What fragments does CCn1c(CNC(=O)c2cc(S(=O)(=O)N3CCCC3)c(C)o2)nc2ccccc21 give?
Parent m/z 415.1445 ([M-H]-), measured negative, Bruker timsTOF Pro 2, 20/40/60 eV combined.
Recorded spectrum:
#mass,I
65.0037,11
80.0273,16
100.9704,6
117.0455,18
143.9880,19
200.0821,20
214.0546,100
415.1446,90
